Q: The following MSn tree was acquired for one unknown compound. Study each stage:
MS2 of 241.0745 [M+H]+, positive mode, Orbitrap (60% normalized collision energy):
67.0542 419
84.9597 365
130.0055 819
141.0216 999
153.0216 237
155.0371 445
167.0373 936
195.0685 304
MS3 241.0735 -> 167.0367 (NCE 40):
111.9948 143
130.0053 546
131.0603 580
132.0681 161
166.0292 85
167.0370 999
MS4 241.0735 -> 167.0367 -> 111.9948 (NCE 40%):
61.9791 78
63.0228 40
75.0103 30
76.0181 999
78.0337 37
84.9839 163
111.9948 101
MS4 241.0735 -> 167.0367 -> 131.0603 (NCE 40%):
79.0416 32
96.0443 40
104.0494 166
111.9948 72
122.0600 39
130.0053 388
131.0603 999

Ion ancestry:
C11H14ClN2O2+ -(C3H6O2)-> C8H8ClN2+ -(C3H5N)-> C5H3ClN+
C11H14ClN2O2+ -(C3H6O2)-> C8H8ClN2+ -(ClH)-> C8H7N2+
Formula: C11H13ClN2O2
Smiles: O=C(O)C1CCCN(c2ncccc2Cl)C1
